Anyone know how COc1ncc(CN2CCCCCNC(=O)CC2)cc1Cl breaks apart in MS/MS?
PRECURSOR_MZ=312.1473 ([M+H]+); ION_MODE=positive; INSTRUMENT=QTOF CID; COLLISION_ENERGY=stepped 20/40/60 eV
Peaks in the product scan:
LARGE [30-100%]:
86.9996	156.0218
MEDIUM [5-30%]:
114.9949	128.0266	312.1483
SMALL [0-5%]:
93.0573	155.1186
